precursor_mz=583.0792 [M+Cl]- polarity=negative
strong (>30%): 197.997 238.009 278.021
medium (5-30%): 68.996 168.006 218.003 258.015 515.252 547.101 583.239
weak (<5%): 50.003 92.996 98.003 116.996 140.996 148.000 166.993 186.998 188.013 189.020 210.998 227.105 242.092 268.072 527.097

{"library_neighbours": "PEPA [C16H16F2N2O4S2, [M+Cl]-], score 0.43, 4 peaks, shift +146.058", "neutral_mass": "548.1095", "formula": "C23H16F8N4O3", "smiles": "c1(C(F)(C(F)(F)F)C(F)(F)F)ccc(F)c(NC(=O)Nc2ccc(Oc3ccnc(C(=O)NC)c3)cc2)c1", "name": "APS6-45", "instrument": "Orbitrap ID-X, MSn scans merged into one pseudo-MS2", "collision_energy": "NCE 20/30/40/60 merged"}
